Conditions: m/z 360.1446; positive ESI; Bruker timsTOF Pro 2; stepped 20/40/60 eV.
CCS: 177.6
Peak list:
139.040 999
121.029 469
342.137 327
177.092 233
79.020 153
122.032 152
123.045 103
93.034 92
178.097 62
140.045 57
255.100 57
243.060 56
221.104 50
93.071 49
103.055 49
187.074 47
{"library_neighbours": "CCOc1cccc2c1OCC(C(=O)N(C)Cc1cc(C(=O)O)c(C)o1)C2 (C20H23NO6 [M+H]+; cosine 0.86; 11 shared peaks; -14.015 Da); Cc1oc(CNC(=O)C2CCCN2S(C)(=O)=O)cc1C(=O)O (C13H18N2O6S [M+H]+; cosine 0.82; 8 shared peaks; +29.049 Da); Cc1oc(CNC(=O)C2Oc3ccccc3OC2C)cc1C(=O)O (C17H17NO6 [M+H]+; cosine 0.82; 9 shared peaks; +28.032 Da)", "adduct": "[M+H]+", "neutral_mass": "359.1369", "formula": "C19H21NO6", "fragments": "342.137 C19H20NO5+; 177.092 C11H13O2+; 139.040 C7H7O3+; 121.029 C7H5O2+; 79.020 C5H3O+", "smiles": "CCOc1cccc2c1OCC(C(=O)NCc1cc(C(=O)O)c(C)o1)C2", "name": "5-{[(8-ethoxy-3,4-dihydro-2H-1-benzopyran-3-yl)formamido]methyl}-2-methylfuran-3-carboxylic acid"}
